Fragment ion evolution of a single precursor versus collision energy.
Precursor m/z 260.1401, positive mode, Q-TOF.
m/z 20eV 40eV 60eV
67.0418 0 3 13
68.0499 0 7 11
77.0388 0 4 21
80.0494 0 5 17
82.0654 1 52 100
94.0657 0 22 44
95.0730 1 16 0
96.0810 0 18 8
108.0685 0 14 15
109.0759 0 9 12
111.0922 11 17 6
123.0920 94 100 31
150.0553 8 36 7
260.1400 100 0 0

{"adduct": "[M+H]+", "fragments": "150.0553 C8H8NO2+, 123.0920 C7H11N2+, 111.0922 C6H11N2+, 109.0759 C6H9N2+, 108.0685 C6H8N2+, 94.0657 C6H8N+, 80.0494 C5H6N+, 77.0388 C6H5+", "formula": "C14H17N3O2", "smiles": "Cc1nn(C)c(C)c1CNc1ccc(C(=O)O)cc1", "name": "4-{[(1,3,5-trimethyl-1H-pyrazol-4-yl)methyl]amino}benzoic acid"}
